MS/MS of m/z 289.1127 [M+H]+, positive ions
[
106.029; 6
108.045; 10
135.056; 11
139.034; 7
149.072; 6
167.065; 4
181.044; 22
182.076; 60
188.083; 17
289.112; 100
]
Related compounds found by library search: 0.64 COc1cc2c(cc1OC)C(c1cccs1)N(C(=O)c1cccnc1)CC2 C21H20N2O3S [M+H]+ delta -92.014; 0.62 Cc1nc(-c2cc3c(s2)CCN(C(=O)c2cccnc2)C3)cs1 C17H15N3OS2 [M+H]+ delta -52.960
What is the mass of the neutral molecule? 288.1045
Molecular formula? C14H16N4OS
Annotated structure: Cn1cc(C2CSCCN2C(=O)c2cccnc2)cn1
Instrument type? Bruker timsTOF Pro 2
Collision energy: 20 eV
